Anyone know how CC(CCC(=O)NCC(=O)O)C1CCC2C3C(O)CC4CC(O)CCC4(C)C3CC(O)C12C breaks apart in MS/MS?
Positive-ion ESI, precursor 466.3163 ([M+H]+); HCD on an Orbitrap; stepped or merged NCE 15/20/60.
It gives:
{"ions": [
  {"peak_mz": 76.0390, "ab": 749},
  {"peak_mz": 81.0695, "ab": 347},
  {"peak_mz": 93.0696, "ab": 272},
  {"peak_mz": 95.0852, "ab": 325},
  {"peak_mz": 105.0695, "ab": 365},
  {"peak_mz": 107.0852, "ab": 328},
  {"peak_mz": 119.0852, "ab": 345},
  {"peak_mz": 133.1009, "ab": 266},
  {"peak_mz": 145.1010, "ab": 340},
  {"peak_mz": 157.1010, "ab": 390},
  {"peak_mz": 159.1166, "ab": 323},
  {"peak_mz": 171.1167, "ab": 319},
  {"peak_mz": 183.1169, "ab": 323},
  {"peak_mz": 185.1325, "ab": 254},
  {"peak_mz": 199.1481, "ab": 305},
  {"peak_mz": 209.1326, "ab": 515},
  {"peak_mz": 213.1637, "ab": 260},
  {"peak_mz": 337.2526, "ab": 530},
  {"peak_mz": 412.2850, "ab": 999},
  {"peak_mz": 430.2954, "ab": 495}
]}
